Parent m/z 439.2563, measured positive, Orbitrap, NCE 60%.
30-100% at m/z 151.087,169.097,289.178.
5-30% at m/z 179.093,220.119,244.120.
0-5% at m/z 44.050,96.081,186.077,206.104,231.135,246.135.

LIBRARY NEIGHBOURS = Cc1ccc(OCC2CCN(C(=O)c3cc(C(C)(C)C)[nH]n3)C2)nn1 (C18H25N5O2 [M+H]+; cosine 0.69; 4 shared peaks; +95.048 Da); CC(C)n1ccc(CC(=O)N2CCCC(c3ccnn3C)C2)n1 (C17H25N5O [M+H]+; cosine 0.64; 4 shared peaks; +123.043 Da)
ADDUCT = [M+H]+
FORMULA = C22H30N8O2
FRAGMENTS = 289.178 C14H21N6O+; 244.120 C12H14N5O+; 220.119 C10H14N5O+; 206.104 C9H12N5O+; 186.077 C9H8N5+; 179.093 C8H11N4O+; 151.087 C8H11N2O+
SMILES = COCCn1cnc2c(N3CC4CN(C(=O)c5cc(C(C)(C)C)[nH]n5)CC4C3)ncnc21
